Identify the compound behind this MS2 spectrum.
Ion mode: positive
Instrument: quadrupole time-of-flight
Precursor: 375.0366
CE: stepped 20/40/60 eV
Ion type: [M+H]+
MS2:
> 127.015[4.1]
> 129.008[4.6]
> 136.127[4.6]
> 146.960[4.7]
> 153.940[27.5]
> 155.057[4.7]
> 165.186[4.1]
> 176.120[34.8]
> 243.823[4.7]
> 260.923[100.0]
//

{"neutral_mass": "374.0300", "precursor_ion": "C14H20BrN2O3S+", "fragments": "260.923 C8H6BrO3S+; 153.940 C6H3Br+", "formula": "C14H19BrN2O3S", "rdbe": "6", "groups": "amide; secondary amine; benzene ring; piperidine; aryl bromide", "smiles": "CNC1CCCN(C(=O)c2cc(S(C)(=O)=O)ccc2Br)C1"}
